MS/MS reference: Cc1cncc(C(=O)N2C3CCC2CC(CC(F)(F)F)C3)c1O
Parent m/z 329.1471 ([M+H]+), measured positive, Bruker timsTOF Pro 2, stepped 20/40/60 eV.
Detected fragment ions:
mz_values = [92.050, 108.045, 136.040, 177.090, 194.116, 329.148]
intensity_values = [8, 8, 61, 19, 77, 100]
